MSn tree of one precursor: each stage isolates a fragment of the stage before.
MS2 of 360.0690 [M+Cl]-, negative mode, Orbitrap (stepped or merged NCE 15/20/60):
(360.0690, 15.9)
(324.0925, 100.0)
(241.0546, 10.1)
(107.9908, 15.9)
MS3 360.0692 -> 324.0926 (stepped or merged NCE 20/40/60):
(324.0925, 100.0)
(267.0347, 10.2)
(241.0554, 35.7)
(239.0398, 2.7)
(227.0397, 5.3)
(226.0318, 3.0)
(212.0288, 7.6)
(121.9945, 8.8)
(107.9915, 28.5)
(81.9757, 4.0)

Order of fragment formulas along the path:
C16H15ClN5OS- -(ClH)-> C16H14N5OS-
Q: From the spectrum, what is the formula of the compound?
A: C16H15N5OS
Q: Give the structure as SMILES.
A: O=C(CNc1nc(-c2ccccn2)nc2sccc12)NC1CC1
